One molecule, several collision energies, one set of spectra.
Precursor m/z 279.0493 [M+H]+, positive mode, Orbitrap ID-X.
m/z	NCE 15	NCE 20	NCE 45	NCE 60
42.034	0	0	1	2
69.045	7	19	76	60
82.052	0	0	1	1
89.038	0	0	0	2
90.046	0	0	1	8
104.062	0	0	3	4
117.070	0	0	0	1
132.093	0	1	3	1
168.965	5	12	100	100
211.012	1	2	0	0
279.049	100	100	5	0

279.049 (C13H16BrN2+) dominates at low energy and 168.965 (C7H6Br+) at high energy.
{"formula": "C13H15BrN2", "name": "Heme Oxygenase-1-IN-1", "smiles": "Brc1ccc(CCCCn2ccnc2)cc1"}
